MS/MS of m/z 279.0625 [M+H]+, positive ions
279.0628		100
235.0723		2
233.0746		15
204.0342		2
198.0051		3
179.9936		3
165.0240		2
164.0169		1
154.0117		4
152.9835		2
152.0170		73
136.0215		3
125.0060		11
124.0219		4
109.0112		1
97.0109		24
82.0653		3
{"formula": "C13H14N2OS2", "smiles": "s1c2c(c3c(=O)[nH]c(C4CC4C)nc13)CCSC2", "instrument": "Bruker timsTOF Pro 2", "collision_energy": "stepped 20/40/60 eV", "ccs": "163.7"}
